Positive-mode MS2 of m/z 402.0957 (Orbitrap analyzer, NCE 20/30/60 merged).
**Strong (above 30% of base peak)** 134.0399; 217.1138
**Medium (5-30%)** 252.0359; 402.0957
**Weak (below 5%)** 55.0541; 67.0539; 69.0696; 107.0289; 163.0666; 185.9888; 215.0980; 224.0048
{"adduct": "[M+H]+", "formula": "C19H17ClFN5S", "fragments": "252.0359 C11H11ClN3S+, 217.1138 C13H14FN2+, 134.0399 C8H5FN+", "smiles": "N#Cc1cc(CN2CCC(Nc3ncnc4sc(Cl)cc34)CC2)ccc1F"}
